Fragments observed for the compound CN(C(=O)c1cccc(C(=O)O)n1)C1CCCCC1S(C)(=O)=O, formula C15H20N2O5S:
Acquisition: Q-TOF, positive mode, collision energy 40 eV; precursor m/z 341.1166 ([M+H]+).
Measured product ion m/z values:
S [> 30 %]	122.025 [C6H4NO2+]	135.056 [C7H7N2O+]	163.051 [C8H7N2O2+]
M [5–30 %]	79.056 [C6H7+]	81.002 [CH5O2S+]	81.071 [C6H9+]	94.030 [C5H4NO+]	104.014 [C6H2NO+]	119.062 [C7H7N2+]	181.062 [C8H9N2O3+]	233.129 [C13H17N2O2+]
CCS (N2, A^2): 172.6
